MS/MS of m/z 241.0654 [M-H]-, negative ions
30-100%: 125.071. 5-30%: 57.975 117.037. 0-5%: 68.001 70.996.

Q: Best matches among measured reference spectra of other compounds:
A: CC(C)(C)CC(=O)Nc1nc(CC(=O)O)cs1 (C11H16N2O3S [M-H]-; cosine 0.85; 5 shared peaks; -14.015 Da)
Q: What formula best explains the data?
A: C10H14N2O3S
Q: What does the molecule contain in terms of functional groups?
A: carboxylic acid, amide, thiazole
Q: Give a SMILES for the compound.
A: CC(C)(C)C(=O)Nc1nc(CC(=O)O)cs1
Q: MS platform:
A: Orbitrap ID-X
Q: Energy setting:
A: NCE 60
